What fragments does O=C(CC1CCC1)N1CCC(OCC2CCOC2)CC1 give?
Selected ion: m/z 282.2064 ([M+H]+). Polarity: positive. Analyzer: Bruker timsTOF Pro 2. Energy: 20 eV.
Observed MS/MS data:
Peak  mass/charge  Intensity
1  84.081  58
2  180.139  30
3  186.149  28
4  282.207  100
